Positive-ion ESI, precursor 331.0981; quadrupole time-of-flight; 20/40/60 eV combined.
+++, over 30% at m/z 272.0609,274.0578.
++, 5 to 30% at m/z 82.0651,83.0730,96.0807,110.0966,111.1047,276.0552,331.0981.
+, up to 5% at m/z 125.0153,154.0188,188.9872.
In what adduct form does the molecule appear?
[M+H]+
Assigned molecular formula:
C15H20Cl2N2O2
Translate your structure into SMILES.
CNC(=O)C1CCCCN1CCOc1cc(Cl)cc(Cl)c1
